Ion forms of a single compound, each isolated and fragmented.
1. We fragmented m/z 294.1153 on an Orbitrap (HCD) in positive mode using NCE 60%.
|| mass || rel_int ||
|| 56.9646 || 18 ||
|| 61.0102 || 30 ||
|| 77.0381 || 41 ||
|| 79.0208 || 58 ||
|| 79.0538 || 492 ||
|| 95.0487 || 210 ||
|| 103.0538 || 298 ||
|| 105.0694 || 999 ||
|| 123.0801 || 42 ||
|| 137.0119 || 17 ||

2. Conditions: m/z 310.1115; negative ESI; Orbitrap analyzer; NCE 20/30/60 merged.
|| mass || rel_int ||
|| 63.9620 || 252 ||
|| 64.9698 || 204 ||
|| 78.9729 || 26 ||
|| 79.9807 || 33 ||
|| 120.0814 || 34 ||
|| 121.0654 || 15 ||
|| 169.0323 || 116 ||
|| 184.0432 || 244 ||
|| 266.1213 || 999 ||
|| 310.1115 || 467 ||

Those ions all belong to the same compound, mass 311.1186 from 294.1153 as [M+H-H2O]+, 311.1188 from 310.1115 as [M-H]-.
Neutral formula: C15H21NO4S. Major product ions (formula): from the [M-H]- precursor, 266.1213 C14H20NO2S-; 184.0432 C8H10NO2S-; 169.0323 C8H9O2S-; 64.9698 HO2S-; 63.9620 O2S-. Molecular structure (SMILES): Cc1ccc(C)c(S(=O)(=O)N2CCCC2CCC(=O)O)c1.
